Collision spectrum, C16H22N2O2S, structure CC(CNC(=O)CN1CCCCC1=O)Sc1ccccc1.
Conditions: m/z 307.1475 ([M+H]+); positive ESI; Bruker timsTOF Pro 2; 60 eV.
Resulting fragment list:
>30%: 84.081
5-30%: 67.054, 109.010, 112.077
<5%: 65.039, 69.057, 85.077, 123.025, 134.019
